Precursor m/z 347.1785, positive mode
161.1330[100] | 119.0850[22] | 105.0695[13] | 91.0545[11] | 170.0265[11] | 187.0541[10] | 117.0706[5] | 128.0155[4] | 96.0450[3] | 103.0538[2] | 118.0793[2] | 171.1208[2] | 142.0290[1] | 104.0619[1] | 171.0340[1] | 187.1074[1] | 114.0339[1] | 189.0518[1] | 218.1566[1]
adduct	[M+H]+
neutral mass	346.1715
formula	C19H26N2O2S
fragments	170.0265 C7H8NO2S+; 161.1330 C12H17+; 119.0850 C9H11+; 105.0695 C8H9+; 91.0545 C7H7+
diagnostic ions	91.0545 = benzyl/tropylium
groups	amide, thioether, benzene ring
smiles	Cc1cc(CSCC(=O)NC(C)c2ccc(CC(C)C)cc2)on1
instrument	Bruker timsTOF Pro 2
collision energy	20/40/60 eV combined
ccs	192.5
